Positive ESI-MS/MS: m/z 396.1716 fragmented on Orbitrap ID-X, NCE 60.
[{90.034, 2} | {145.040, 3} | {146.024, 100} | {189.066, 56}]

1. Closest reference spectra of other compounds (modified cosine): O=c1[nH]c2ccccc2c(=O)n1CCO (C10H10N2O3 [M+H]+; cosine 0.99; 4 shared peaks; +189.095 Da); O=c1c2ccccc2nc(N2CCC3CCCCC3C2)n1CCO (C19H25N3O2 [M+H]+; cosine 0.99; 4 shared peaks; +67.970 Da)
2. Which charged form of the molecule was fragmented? [M+H]+
3. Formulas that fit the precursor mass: C22H22FN3O3 (-0.5 ppm), C12H20F3N9O3 (+0.5 ppm), C15H27F5NO3P (-1.4 ppm); 48 CHNOPSFCl formulas within 5 ppm
4. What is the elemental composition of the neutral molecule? C22H22FN3O3
5. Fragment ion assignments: 189.066 C10H9N2O2+, 146.024 C8H4NO2+
6. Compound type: Organic oxygen compounds > Organooxygen compounds > Carbonyl compounds
7. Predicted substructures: ketone, tertiary amine, benzene ring, piperidine, pyrimidine, aryl fluoride
8. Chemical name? Ketanserin
9. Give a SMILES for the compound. O=c1[nH]c2ccccc2c(=O)n1CCN1CCC(C(=O)c2ccc(F)cc2)CC1
